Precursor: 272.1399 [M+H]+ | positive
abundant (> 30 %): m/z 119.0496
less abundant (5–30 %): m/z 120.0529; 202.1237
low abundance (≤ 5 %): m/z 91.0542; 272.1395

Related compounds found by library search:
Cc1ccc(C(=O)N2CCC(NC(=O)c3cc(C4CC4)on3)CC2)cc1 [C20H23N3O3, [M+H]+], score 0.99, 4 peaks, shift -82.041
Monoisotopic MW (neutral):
271.1321
Q: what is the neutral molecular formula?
C15H17N3O2
Give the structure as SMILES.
Cc1ccc(C(=O)N2CCCCC2c2ncon2)cc1
MS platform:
Bruker timsTOF Pro 2
Which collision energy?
20 eV
Collision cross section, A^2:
159.3
